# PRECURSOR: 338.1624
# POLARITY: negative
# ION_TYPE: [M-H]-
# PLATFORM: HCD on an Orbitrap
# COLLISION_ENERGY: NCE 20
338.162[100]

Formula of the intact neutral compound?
C18H21N5O2
Compute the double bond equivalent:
11
